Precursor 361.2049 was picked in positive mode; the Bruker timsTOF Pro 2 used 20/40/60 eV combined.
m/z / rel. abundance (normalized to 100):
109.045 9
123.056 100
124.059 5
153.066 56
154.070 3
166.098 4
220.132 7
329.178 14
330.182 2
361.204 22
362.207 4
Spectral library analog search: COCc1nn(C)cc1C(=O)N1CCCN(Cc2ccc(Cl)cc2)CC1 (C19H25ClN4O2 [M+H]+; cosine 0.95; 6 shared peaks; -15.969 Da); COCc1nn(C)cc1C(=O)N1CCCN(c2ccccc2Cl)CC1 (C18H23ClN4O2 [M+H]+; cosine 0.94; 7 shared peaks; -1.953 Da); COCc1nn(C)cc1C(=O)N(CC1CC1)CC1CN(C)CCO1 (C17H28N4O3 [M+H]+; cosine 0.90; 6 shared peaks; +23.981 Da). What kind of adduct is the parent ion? [M+H]+. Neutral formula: C19H25FN4O2. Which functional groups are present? amide, methoxy, tertiary amine, benzene ring, pyrazole, aryl fluoride. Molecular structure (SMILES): COCc1nn(C)cc1C(=O)N1CCCN(Cc2ccc(F)cc2)CC1.
